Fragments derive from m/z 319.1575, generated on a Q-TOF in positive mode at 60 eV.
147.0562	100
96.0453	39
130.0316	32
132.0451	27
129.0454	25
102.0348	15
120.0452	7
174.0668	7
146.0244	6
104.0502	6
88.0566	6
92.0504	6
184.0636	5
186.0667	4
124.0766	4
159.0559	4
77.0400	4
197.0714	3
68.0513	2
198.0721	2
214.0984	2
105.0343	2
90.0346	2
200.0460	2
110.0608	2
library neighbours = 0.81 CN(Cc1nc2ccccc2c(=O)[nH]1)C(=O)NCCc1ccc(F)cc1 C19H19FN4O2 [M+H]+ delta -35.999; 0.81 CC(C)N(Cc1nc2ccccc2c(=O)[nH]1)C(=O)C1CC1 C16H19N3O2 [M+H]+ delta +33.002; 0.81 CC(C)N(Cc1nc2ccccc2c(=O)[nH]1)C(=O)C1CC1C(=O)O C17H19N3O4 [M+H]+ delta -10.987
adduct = [M+H]+
formula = C16H19FN4O2
fragments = 184.0636 C11H8N2O+, 129.0454 C5H6FN2O+, 104.0502 C4H7FNO+, 102.0348 C4H5FNO+, 88.0566 C4H7FN+
groups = amide, secondary amine, benzene ring, pyrrolidine, pyrimidine
smiles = CCN(Cc1nc2ccccc2c(=O)[nH]1)C(=O)C1(F)CCNC1
